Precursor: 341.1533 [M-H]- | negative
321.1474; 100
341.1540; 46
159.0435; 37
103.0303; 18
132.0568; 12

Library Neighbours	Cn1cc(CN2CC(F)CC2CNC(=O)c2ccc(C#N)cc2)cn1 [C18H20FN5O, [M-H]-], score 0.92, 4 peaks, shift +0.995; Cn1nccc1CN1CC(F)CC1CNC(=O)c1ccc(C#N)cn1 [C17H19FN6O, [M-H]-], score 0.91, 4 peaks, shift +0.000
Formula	C17H19FN6O
Fragments	321.1474 C17H17N6O-; 132.0568 C7H6N3-; 103.0303 C6H3N2-
Rdbe	11
Smiles	Cn1ccnc1CN1CC(F)CC1CNC(=O)c1ccc(C#N)cn1
Instrument	Bruker timsTOF Pro 2
Collision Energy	stepped 20/40/60 eV
Ccs	182.1
